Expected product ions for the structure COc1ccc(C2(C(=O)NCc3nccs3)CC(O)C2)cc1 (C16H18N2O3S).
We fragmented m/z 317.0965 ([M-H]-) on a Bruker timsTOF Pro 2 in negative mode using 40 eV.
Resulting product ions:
# m/z | Abundance | label
133.065 | 999 | C9H9O-
129.071 | 156 | C10H9-
144.058 | 65 | C10H8O-
83.992 | 61 | C3H2NS-
162.067 | 42 | C10H10O2-
143.051 | 36 | C10H7O-
107.050 | 30 | C7H7O-
175.075 | 25 | C11H11O2-
CCS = 175.3
